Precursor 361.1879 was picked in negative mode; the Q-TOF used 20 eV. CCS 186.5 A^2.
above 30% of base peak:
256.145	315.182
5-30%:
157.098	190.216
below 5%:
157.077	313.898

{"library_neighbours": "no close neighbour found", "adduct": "[M+HCOO]-", "candidate_formulas": "C17H24N4O2 (-0.7 ppm), C9H26ClFN8O (-1.6 ppm), C10H24N10S (-2.9 ppm), C15H23F3N4 (+7.0 ppm); 19 CHNOPSFCl formulas within 10 ppm", "formula": "C17H24N4O2", "fragments": "315.182 C17H23N4O2-, 256.145 C15H18N3O-, 157.098 C7H13N2O2-", "smiles": "Cn1c(CCN2CCCC(O)(CC(N)=O)C2)nc2ccccc21"}
